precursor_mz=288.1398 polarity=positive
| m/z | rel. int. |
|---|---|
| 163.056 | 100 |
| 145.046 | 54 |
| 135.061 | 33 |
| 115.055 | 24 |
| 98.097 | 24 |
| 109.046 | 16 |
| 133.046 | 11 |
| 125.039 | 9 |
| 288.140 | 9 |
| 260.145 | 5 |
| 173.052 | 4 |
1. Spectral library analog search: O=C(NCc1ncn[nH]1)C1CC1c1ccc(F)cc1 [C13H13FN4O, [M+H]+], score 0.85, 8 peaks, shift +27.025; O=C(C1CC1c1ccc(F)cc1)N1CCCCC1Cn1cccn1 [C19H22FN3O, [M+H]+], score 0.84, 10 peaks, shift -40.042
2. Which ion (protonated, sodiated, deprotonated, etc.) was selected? [M+H-NH3]+
3. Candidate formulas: C17H21FN2O2 (+1.2 ppm), C7H22F2N8OS (-4.8 ppm), C16H26ClFO2 (-4.8 ppm), C10H18F2N8O (+6.3 ppm); 23 CHNOPSFCl formulas within 10 ppm
4. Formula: C17H21FN2O2
5. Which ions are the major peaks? 163.056 C10H8FO+; 145.046 C10H6F+; 135.061 C9H8F+; 109.046 C7H6F+; 98.097 C6H12N+
6. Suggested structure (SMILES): NC(=O)CN(C(=O)C1CC1c1ccc(F)cc1)C1CCCC1
7. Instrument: Bruker timsTOF Pro 2
8. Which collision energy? 20/40/60 eV combined
9. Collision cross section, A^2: 169.0
